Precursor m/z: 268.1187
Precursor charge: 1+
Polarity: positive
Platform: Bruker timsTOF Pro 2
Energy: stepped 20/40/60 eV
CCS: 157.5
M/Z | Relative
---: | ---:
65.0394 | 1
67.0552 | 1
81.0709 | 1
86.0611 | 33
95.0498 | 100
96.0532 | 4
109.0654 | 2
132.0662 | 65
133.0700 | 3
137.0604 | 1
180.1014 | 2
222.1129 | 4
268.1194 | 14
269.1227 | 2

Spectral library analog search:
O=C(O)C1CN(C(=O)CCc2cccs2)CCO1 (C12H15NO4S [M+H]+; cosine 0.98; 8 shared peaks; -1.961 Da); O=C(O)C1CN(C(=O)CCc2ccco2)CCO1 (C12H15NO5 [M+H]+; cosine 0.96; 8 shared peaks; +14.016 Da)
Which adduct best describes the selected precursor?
[M+H]+
What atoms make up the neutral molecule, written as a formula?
C13H17NO5
Ion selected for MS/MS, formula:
C13H18NO5+
Molecular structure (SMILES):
Cc1ccc(CCC(=O)N2CCOC(C(=O)O)C2)o1
